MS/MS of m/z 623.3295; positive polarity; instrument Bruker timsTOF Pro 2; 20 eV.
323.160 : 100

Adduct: [2M+Na]+
Neutral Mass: 300.1699
Formula: C15H20N6O
